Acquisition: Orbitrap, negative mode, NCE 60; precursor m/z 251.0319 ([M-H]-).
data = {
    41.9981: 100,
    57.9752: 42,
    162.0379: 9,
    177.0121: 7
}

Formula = C11H12N2OS2
Fragments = 177.0121 C8H5N2OS-; 41.9981 CNO-
Smiles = CSc1nc2sc3c(c2c(=O)[nH]1)CCCC3
Name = 2-(methylsulfanyl)-5,6,7,8-tetrahydro[1]benzothieno[2,3-d]pyrimidin-4(3H)-one
